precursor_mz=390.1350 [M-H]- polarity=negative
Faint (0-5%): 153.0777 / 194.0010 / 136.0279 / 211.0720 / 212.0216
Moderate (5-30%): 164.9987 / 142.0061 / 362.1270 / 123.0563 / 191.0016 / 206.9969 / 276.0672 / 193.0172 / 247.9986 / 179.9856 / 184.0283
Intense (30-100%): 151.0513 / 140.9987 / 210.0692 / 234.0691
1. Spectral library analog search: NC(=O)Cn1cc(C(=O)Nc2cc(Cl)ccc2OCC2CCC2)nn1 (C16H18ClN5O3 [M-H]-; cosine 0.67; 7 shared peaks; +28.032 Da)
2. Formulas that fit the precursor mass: C18H22ClN5O3 (+3.0 ppm), C14H27ClFNO8 (+3.5 ppm), C21H26FNOS2 (-4.4 ppm), C19H22F5NS (+7.6 ppm), C16H21ClF3N5O (+9.2 ppm); 117 CHNOPSFCl formulas within 10 ppm
3. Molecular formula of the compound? C18H22ClN5O3
4. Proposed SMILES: CN(C)C(=O)Cn1cc(C(=O)Nc2cc(Cl)ccc2OCC2CCC2)nn1
5. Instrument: Bruker timsTOF Pro 2
6. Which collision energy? 20/40/60 eV combined
7. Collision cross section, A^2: 198.6
